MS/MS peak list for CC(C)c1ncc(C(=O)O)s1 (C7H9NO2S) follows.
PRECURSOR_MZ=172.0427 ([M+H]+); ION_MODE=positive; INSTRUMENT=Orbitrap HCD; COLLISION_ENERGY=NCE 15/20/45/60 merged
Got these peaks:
| m/z | I |
| :--- | :--- |
| 172.042 | 1000 |
| 156.011 | 284 |
| 112.021 | 155 |
| 58.995 | 87 |
| 113.029 | 73 |
| 86.006 | 48 |
| 157.019 | 45 |
| 128.053 | 27 |
